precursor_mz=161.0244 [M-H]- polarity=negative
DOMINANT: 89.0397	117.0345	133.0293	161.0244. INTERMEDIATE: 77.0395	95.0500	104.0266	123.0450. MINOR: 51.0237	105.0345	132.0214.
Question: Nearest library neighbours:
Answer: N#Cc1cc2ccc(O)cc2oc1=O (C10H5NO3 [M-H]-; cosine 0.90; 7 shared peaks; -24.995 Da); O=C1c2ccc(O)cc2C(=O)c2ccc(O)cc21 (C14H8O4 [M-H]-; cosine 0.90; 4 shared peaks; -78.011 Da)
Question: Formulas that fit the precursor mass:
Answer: C9H6O3 (-0.1 ppm), C7H8F2S (+1.2 ppm)
Question: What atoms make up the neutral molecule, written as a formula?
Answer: C9H6O3
Question: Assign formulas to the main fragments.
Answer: 133.0293 C8H5O2-; 117.0345 C8H5O-
Question: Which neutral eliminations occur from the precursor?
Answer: CO (carbon monoxide) to 133.0293
Question: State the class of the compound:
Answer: Phenylpropanoids and polyketides / Coumarins and derivatives
Question: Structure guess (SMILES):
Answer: O=c1ccc2cc(O)ccc2o1
Question: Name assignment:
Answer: 6-Hydroxycoumarin
Question: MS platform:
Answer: Orbitrap ID-X, MSn scans merged into one pseudo-MS2
Question: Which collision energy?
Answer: merged NCE 20/40/45/60
